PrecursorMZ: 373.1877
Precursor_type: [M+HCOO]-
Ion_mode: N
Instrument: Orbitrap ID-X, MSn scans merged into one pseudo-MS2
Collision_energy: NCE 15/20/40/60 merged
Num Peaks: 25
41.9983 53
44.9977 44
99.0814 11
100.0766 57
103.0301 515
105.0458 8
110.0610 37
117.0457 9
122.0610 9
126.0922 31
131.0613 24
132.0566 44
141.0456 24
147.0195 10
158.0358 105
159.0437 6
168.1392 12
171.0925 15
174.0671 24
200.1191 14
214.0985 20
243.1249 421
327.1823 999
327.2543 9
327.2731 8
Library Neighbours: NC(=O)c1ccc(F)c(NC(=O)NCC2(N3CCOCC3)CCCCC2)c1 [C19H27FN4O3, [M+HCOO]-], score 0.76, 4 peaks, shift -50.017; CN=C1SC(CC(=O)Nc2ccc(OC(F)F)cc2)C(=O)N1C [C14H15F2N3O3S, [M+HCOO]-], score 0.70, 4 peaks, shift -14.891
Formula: C18H24N4O2
Fragments: 327.1823 C18H23N4O2-, 243.1249 C13H15N4O-, 103.0301 C6H3N2-
Neutral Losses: CH2O2 (formic acid from the adduct) to 327.1823
Groups: amide, nitrile, pyridine, piperidine
Smiles: CCC(C)C(=O)N1CCCC(C(=O)NCc2ccnc(C#N)c2)C1
